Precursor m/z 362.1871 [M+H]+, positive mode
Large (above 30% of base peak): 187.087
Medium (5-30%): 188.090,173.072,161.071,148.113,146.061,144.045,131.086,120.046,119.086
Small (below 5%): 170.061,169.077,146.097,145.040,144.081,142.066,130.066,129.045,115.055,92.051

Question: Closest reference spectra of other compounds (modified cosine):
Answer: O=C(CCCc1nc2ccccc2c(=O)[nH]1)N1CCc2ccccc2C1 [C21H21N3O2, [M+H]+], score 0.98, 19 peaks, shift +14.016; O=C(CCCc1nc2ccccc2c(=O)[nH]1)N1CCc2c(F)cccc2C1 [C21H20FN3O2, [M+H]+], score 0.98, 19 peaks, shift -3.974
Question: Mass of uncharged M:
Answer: 361.1790
Question: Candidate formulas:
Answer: C14H25ClFN7O (+1.4 ppm), C13H25FN7O2P (+1.9 ppm), C22H23N3O2 (+2.2 ppm), C16H28ClN3O4 (+8.3 ppm); 57 CHNOPSFCl formulas within 10 ppm
Question: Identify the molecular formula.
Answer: C22H23N3O2
Question: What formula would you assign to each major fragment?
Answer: 187.087 C11H11N2O+; 173.072 C10H9N2O+; 148.113 C10H14N+; 144.045 C9H6NO+; 119.086 C9H11+
Question: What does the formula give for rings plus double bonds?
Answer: 13
Question: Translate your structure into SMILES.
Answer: Cc1cccc2c1CCN(C(=O)CCCc1nc3ccccc3c(=O)[nH]1)C2
Question: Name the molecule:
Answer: 2-[4-(5-methyl-1,2,3,4-tetrahydroisoquinolin-2-yl)-4-oxobutyl]-3,4-dihydroquinazolin-4-one
Question: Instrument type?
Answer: Bruker timsTOF Pro 2
Question: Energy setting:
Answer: 60 eV
Question: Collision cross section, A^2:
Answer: 193.4
